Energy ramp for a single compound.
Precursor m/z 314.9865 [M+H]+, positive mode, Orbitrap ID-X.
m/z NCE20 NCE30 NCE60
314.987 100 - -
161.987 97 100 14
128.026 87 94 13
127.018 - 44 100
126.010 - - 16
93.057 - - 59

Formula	C13H9Cl3N2O
Class	Benzenoids > Benzene and substituted derivatives > Halobenzenes
Name	Triclocarban
Smiles	O=C(Nc1ccc(Cl)cc1)Nc1ccc(Cl)c(Cl)c1
